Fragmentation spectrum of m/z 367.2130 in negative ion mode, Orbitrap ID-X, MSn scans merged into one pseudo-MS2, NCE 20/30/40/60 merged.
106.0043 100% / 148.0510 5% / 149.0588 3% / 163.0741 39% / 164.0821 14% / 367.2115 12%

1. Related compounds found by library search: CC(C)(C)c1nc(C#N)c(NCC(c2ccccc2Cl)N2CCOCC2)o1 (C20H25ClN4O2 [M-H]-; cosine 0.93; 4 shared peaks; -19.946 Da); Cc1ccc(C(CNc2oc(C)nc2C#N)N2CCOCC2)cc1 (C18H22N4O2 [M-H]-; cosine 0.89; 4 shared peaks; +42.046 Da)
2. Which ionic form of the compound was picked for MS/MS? [M-H]-
3. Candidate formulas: C14H25FN10O (+1.6 ppm), C21H28N4O2 (-2.6 ppm), C12H30FN8O2P (-2.9 ppm), C13H30ClFN8O (-3.4 ppm), C21H33FO2S (+4.7 ppm); 21 CHNOPSFCl formulas within 5 ppm
4. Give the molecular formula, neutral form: C21H28N4O2
5. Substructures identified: tertiary amine, nitrile, benzene ring, morpholine
6. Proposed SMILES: Cc1ccc(C(CNc2oc(C(C)(C)C)nc2C#N)N2CCOCC2)cc1
